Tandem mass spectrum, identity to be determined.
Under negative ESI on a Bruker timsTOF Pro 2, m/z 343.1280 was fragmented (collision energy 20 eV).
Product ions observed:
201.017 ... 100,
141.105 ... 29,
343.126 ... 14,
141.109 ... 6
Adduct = [M-H]-
Formula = C16H19F3N2O3
Smiles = CC1CCC(C(N)=O)CN1C(=O)Cc1ccc(OC(F)(F)F)cc1
